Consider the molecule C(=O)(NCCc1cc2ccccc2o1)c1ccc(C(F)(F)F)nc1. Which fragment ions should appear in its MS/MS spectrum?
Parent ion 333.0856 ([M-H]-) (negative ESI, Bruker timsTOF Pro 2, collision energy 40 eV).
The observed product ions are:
- {68.9967, 8} "CF3-"
- {130.0430, 8} "C9H6O-"
- {131.0506, 100} "C9H7O-"
- {146.0225, 73} "C6H3F3N-"
- {171.0169, 3} "C7H2F3N2-"
Collision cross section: 178.8
